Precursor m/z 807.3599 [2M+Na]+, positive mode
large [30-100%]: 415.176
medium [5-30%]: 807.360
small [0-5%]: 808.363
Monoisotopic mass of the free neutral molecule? 392.1848. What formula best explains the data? C22H24N4O3. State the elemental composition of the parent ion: C44H48N8NaO6+. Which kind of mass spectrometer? Bruker timsTOF Pro 2. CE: 20 eV. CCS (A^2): 280.8.
